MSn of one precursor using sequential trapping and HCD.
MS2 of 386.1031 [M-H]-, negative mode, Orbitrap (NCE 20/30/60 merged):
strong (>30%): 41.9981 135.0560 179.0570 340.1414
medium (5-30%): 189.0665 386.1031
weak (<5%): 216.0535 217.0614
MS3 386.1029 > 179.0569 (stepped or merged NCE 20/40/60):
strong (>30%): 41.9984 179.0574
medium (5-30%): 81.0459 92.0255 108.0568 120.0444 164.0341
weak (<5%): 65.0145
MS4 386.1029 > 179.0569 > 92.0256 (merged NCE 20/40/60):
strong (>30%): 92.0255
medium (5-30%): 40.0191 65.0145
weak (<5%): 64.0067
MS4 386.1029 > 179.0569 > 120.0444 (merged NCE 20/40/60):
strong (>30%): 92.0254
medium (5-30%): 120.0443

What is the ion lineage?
C18H17ClN5O3- -(C11H10ClNO)-> C7H7N4O2- -(C3H5NO2)-> C4H2N3-
C18H17ClN5O3- -(C11H10ClNO)-> C7H7N4O2- -(C2H3O2)-> C5H4N4-
1. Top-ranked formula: C18H18ClN5O3
2. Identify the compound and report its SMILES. Cn1ccnc1C1(CNC(=O)C2CC2c2ccc(Cl)cc2)NC(=O)NC1=O
